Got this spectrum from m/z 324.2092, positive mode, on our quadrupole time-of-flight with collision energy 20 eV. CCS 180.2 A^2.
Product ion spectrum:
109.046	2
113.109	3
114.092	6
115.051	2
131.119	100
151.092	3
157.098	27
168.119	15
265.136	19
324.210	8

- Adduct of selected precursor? [M+H]+
- Possible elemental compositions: C16H31ClFNO2 (-2.5 ppm), C17H26FN3O2 (+3.2 ppm), C15H34NO2PS (-8.9 ppm), C22H26FN (-9.3 ppm); 17 CHNOPSFCl formulas within 10 ppm
- Which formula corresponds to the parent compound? C17H26FN3O2
- Formula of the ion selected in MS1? C17H27FN3O2+
- What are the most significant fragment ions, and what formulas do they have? 265.136 C14H18FN2O2+; 168.119 C10H15FN+; 157.098 C7H13N2O2+; 131.119 C6H15N2O+; 114.092 C6H12NO+
- Compound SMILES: CC(C)NC(=O)CCNC(=O)NCC(C)(C)c1ccccc1F
- Compound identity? 3-({[2-(2-fluorophenyl)-2-methylpropyl]carbamoyl}amino)-N-(propan-2-yl)propanamide
